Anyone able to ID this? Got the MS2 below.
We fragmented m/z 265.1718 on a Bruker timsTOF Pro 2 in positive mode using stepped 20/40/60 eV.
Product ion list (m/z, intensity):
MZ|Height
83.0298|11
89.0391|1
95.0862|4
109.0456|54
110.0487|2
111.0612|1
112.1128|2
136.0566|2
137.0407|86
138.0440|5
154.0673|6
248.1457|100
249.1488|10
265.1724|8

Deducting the [M+H]+ adduct from the precursor gives 265.1718 - 1.0073 = 264.1645 Da.
Within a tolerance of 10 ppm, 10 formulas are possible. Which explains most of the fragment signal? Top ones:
C15H21FN2O +2.8 ppm, 95%
C18H20N2 +7.1 ppm, 38%
C8H18F2N8 +8.6 ppm, 42%
Result: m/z 137.0407 explained (C8H6FO+, C15H21FN2O); not explained (C8H18F2N8).
On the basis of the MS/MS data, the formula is C15H21FN2O (+2.8 ppm; 6 rings and double bonds).
Key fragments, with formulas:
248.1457 C15H19FNO+, loss of ammonia (H3N)
154.0673 C8H9FNO+, loss of C7H13N
137.0407 C8H6FO+, loss of C7H16N2
109.0456 C7H6F+, loss of C8H16N2O; fluorobenzyl
95.0862 C7H11+, loss of C8H11FN2O
Parts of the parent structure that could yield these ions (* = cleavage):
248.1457 *CC(NC(=O)c1ccc(F)cc1C)C1CCCC1
154.0673 *NC(=O)c1ccc(F)cc1C
137.0407 *C(=O)c1ccc(F)cc1C
109.0456 *c1ccc(F)cc1C
Spectrum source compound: Cc1cc(F)ccc1C(=O)NC(CN)C1CCCC1, C15H21FN2O.
Some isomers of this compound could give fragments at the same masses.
